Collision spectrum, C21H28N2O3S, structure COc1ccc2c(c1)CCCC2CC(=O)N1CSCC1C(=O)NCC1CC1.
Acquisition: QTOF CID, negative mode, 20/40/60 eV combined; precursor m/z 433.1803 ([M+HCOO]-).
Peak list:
139.087:40[C7H11N2O-] 151.087:3[C8H11N2O-] 156.049:43[C7H10NOS-] 185.075:27[C8H13N2OS-] 244.134:6[C15H18NO2-] 262.091:2[C14H16NO2S-] 272.165:17 341.187:21[C20H25N2O3-] 387.174:100[C21H27N2O3S-]
CCS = 201.2
